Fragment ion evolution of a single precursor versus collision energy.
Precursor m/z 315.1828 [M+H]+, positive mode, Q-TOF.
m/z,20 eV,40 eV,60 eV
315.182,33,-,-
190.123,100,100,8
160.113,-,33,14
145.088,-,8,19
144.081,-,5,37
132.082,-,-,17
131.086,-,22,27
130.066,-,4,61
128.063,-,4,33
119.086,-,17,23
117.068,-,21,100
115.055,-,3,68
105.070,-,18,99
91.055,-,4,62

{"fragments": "190.123 C12H16NO+; 160.113 C11H14N+; 145.088 C10H11N+; 144.081 C10H10N+; 132.082 C9H10N+; 131.086 C10H11+; 130.066 C9H8N+; 128.063 C10H8+", "formula": "C17H22N4O2", "smiles": "C1COCc2nnc(CN3CCOC(c4ccccc4C)C3)n21"}
